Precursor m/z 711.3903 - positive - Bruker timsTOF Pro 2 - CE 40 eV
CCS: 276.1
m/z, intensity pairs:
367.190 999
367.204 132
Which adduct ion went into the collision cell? [2M+Na]+
What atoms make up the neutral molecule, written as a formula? C19H25FN4O
